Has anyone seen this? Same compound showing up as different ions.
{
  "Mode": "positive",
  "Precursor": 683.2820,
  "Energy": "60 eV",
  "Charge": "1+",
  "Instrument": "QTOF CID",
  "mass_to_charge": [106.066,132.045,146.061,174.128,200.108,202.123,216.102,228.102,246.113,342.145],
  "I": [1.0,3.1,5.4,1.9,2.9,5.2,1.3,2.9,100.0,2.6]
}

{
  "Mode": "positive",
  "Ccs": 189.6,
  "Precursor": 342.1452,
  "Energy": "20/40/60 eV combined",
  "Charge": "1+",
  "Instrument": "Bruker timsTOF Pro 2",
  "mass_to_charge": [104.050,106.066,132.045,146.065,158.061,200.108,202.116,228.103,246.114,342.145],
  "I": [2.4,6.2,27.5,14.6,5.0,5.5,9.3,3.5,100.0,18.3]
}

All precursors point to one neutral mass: 341.1374 from 683.2820 as [2M+H]+; 341.1379 from 342.1452 as [M+H]+.
- From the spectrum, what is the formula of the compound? C18H19N3O4
- Exercise: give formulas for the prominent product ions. from the [M+H]+ precursor, 246.114 C14H16NO3+, 200.108 C13H14NO+, 158.061 C10H8NO+, 132.045 C8H6NO+, 106.066 C7H8N+
- Structure, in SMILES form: CC1(C)CC1(C(=O)O)C(=O)Nc1cccc(Cn2cccnc2=O)c1
